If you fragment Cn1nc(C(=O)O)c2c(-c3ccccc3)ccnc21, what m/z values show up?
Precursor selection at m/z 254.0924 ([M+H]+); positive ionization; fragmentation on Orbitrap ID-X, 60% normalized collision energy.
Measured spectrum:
**BIG PEAKS** 105.0448,128.0495,130.0652,140.0496,146.0602,154.0652,166.0653,168.0684,170.0603,179.0607 [C12H7N2+],181.0763,194.0715 [C12H8N3+],195.0794
**MID-SIZE PEAKS** 145.0650,152.0495,155.0605,156.0809,183.0919,192.0684 [C13H8N2+],208.0872 [C13H10N3+]
